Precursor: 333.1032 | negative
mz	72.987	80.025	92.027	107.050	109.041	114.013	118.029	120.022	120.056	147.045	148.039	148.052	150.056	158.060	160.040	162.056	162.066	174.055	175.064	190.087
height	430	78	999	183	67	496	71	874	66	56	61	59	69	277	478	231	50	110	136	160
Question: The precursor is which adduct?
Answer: [M-H]-
Question: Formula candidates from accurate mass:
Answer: C15H18N4O3S (+1.5 ppm), C14H20ClF5O (-5.4 ppm), C11H18N4O8 (-5.9 ppm), C10H22ClF2N4O2P (-9.6 ppm); 77 CHNOPSFCl formulas within 10 ppm
Question: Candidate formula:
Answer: C15H18N4O3S
Question: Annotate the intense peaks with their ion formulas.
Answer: 162.056 C9H8NO2-, 160.040 C9H6NO2-, 114.013 C3H4N3S-
Question: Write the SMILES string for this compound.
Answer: C(CCC(=O)Nc1nnc(C)s1)NC(=O)c1ccc(OC)cc1
Question: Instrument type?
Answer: Bruker timsTOF Pro 2
Question: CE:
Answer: 60 eV
Question: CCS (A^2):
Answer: 178.0
